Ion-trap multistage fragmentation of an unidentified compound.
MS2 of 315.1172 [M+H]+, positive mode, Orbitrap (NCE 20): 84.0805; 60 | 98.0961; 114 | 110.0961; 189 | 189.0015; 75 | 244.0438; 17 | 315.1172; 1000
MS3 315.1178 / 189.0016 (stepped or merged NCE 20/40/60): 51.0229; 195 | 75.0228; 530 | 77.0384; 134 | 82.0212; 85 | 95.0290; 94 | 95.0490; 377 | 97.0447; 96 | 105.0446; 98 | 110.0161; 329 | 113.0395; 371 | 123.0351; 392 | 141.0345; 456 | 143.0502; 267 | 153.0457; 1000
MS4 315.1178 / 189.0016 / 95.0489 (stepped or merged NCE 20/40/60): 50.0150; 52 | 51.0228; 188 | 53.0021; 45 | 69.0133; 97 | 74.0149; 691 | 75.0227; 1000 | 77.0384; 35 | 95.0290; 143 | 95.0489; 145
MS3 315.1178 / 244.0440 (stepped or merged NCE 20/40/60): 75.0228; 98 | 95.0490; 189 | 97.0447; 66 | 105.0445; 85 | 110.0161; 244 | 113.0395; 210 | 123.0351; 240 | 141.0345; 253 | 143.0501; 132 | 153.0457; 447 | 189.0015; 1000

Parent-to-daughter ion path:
C14H20FN2O3S+, minus C7H14N2 gives C7H6FO3S+
C14H20FN2O3S+, minus C4H9N gives C10H11FNO3S+
- Which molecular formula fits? C14H19FN2O3S
- In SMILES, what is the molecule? O=S(=O)(c1ccc(OC)c(F)c1)N1CC(N2CCCC2)C1
